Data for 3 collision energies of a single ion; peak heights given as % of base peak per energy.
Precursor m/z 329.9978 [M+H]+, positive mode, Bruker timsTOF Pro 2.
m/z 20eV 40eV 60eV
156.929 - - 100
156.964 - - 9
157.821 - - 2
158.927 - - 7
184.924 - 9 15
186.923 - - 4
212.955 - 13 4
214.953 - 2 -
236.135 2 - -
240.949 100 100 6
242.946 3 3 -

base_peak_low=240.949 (C9H6BrO3+); base_peak_high=156.929 (C5H2BrO+)
Q: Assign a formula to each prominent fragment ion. 240.949 C9H6BrO3+; 212.955 C8H6BrO2+; 184.924 C6H2BrO2+; 156.929 C5H2BrO+
What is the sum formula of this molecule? C12H12BrNO5
Deduced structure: CC(NC(=O)c1cc(Br)c2c(c1)OCCO2)C(=O)O
